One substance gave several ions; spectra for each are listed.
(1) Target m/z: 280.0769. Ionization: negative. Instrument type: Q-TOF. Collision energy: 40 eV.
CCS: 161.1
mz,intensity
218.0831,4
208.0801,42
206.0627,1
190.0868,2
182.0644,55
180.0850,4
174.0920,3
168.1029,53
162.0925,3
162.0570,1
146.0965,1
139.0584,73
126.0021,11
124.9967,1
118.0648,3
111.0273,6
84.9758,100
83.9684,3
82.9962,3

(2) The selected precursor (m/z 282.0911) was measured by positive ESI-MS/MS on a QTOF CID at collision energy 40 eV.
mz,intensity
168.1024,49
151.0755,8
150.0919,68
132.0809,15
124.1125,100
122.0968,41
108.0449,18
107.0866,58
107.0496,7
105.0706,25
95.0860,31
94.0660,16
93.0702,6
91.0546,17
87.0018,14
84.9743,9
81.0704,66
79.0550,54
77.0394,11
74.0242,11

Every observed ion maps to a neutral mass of 281.0842 from 280.0769 as [M-H]-; 281.0838 from 282.0911 as [M+H]+.
Q: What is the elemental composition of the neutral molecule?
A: C12H15N3O3S
Q: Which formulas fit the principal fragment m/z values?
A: from the [M-H]- precursor, 168.1029 C9H14NO2-
Q: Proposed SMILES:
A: O=C(O)C1CC2CCCCC2N1C(=O)c1cnns1
